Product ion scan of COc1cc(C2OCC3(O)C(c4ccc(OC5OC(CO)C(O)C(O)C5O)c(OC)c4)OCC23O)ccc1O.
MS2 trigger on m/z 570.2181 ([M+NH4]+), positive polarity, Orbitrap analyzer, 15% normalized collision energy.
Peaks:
373.1288:8 355.1183:8 249.0759:2 195.0654:8 180.0869:5 179.0705:100 177.0549:2 167.0704:9 147.0441:12
